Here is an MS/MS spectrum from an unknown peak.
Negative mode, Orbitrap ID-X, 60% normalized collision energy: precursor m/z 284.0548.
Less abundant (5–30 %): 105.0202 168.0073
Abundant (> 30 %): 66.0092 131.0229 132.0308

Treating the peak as [M-H]- leaves a neutral of 284.0548 + 1.0073 = 285.0621 Da.
Accurate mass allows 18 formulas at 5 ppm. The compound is C10H12ClN5O3 (-2.8 ppm, 7 rings plus double bonds).
Explained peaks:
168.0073 C5H3ClN5-, loss of C5H8O3
132.0308 C5H2N5-, loss of C5H9ClO3
131.0229 C5HN5-, loss of C5H10ClO3
Substructure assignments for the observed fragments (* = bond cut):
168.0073 *n1cnc2c(N)nc(Cl)nc21
132.0308 *c1nc(N)c2ncn(*)c2n1
131.0229 *c1nc(N)c2ncn(*)c2n1
Confirmed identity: Cladribine, C10H12ClN5O3, Nc1nc(Cl)nc2c1ncn2C1CC(O)C(CO)O1
Based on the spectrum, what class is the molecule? Purine 2-deoxyribonucleosides
